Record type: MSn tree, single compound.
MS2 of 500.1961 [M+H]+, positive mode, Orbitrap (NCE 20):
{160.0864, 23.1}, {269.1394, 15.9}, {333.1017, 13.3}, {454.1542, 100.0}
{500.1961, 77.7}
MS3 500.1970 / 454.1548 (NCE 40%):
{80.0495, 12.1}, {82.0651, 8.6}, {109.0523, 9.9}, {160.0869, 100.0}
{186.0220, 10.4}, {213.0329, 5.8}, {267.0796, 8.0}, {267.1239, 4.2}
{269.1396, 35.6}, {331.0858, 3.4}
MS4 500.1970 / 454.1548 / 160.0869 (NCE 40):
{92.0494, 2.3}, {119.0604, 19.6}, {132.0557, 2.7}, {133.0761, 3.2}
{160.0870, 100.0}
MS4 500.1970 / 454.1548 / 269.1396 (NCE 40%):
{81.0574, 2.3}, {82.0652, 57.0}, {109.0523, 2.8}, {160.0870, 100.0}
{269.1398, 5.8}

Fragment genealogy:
C24H30N5O5S+, minus C2H6O gives C22H24N5O4S+, minus C13H14N2O4S gives C9H10N3+
C24H30N5O5S+, minus C2H6O gives C22H24N5O4S+, minus C7H7NO3S gives C15H17N4O+
Question: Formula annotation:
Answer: C24H29N5O5S
Question: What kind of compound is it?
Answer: Benzimidazoles
Question: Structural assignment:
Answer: c1cccc2c1nc1n2CCN1C(=O)C1CCN(S(=O)(=O)c2c(C)[nH]c(C)c2C(=O)OCC)CC1
